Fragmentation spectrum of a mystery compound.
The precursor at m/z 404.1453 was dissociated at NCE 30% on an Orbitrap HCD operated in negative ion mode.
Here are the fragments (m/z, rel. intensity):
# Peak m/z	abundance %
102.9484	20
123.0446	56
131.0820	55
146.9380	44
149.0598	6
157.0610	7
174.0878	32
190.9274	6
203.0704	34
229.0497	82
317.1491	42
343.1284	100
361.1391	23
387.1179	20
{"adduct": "[M-H]-", "formula": "C19H23N3O7", "smiles": "Cc1cc(O)c2c(C)c(CC(=O)NC(CCCNC(N)=O)C(=O)O)c(=O)oc2c1", "name": "EiM07-28518"}
